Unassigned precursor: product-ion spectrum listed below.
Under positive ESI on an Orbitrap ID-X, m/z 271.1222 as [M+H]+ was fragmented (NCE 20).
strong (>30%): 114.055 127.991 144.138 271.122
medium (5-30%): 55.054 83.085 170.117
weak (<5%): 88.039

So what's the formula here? C11H18N4O2S. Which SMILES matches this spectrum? CC(C)CC1COCCN1C(=O)Nc1cnns1.
